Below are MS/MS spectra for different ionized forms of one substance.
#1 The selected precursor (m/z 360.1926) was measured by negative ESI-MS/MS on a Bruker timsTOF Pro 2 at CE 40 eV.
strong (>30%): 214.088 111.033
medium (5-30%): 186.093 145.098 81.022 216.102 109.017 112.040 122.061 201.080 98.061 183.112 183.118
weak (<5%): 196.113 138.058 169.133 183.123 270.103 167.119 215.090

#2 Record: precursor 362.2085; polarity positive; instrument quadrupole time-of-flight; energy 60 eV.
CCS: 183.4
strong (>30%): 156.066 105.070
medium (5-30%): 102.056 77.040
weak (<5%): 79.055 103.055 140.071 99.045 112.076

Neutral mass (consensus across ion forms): 361.1999 from 360.1926 as [M-H]-, 361.2012 from 362.2085 as [M+H]+
formula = C19H27N3O4
fragments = from the [M+H]+ precursor, 156.066 C7H10NO3+, 105.070 C8H9+, 102.056 C4H8NO2+, 79.055 C6H7+, 77.040 C6H5+
smiles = O=C1CC(C(=O)N(CCN(C)C)CC(=O)O)CN1Cc1ccc(C)cc1
